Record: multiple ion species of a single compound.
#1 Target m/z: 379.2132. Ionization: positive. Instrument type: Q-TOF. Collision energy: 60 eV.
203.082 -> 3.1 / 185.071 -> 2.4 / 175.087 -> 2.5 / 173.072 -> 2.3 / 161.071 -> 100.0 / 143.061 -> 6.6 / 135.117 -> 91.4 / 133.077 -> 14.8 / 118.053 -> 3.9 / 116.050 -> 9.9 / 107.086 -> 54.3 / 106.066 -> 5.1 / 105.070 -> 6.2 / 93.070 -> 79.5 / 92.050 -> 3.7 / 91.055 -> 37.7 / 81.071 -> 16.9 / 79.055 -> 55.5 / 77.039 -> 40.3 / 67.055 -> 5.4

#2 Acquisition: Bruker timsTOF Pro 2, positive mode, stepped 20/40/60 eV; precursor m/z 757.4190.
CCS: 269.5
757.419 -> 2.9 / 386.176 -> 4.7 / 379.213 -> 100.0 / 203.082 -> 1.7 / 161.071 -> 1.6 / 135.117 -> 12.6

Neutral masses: 378.2059 from 379.2132 as [M+H]+, 378.2059 from 757.4190 as [2M+H]+.
{"formula": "C22H26N4O2", "fragments": "from the [2M+H]+ precursor, 379.213 C22H27N4O2+, 135.117 C10H15+", "smiles": "Cc1[nH]c(=O)c(C#N)c(C)c1CCc1nc(C23CC4CC(CC(C4)C2)C3)no1"}
